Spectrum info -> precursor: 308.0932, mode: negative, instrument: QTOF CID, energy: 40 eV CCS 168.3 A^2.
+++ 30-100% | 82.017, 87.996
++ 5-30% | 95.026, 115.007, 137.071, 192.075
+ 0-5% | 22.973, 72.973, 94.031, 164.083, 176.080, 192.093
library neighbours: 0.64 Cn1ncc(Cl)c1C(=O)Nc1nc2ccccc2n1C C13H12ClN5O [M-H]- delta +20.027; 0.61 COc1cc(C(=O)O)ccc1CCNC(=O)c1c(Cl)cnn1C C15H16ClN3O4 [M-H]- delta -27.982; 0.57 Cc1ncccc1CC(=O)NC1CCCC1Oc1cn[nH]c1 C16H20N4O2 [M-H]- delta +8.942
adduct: [M-H]-
candidate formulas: C7H18ClF2N5O4 (-3.4 ppm), C13H16ClN5O2 (+4.0 ppm), C9H14F3N7S (+6.9 ppm), C10H20ClN5O2S (-6.9 ppm); 49 CHNOPSFCl formulas within 10 ppm
formula: C13H16ClN5O2
smiles: Cn1ncc(Cl)c1C(=O)NC1CCCC1Oc1cn[nH]c1
name: 4-chloro-1-methyl-N-[(1S,2R)-2-(1H-pyrazol-4-yloxy)cyclopentyl]-1H-pyrazole-5-carboxamide
